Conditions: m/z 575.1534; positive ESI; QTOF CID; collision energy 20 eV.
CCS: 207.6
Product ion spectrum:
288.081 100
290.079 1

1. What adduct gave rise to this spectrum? [2M+H]+
2. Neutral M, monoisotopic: 287.0728
3. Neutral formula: C14H13N3O2S
